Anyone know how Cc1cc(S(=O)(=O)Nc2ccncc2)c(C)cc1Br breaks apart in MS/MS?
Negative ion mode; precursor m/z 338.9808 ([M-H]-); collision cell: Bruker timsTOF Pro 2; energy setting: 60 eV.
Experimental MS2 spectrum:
{78.9191, 100} Br-; {91.0297, 9} C5H3N2-; {92.0382, 35} C5H4N2-; {93.0459, 62} C5H5N2-
CCS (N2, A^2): 165.9
